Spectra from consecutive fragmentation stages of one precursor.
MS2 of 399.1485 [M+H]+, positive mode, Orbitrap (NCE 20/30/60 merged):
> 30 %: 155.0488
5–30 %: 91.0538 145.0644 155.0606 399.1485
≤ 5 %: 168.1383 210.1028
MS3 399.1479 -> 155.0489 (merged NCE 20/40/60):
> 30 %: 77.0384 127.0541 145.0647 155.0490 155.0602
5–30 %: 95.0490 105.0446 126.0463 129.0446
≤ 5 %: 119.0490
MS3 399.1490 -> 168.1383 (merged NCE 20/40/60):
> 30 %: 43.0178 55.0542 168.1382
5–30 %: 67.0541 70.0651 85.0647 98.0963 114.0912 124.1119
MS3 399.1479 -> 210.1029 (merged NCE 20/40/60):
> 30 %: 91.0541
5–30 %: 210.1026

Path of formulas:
C20H23N4O3S+ -(C9H16N4O2S)-> C11H7O+
FORMULA: C20H22N4O3S
SMILES: Cn1cnc(S(=O)(=O)N2CCCN(C(=O)c3cccc4ccccc34)CC2)c1
